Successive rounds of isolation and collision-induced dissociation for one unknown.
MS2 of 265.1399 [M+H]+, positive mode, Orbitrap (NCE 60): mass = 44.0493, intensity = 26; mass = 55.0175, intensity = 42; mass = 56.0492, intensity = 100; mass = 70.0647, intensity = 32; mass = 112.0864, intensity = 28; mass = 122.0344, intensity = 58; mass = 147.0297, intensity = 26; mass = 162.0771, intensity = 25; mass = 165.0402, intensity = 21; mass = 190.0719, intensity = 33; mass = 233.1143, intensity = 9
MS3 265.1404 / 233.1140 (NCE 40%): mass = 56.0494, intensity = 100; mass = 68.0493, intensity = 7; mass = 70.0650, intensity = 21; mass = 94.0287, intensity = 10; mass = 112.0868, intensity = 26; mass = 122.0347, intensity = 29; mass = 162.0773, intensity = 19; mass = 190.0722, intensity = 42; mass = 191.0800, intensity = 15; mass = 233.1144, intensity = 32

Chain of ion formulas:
C11H17N6O2+, minus CH4O gives C10H13N6O+
{"formula": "C11H16N6O2", "smiles": "COCc1cc(=O)n2[nH]c(N3CCNCC3)nc2n1"}
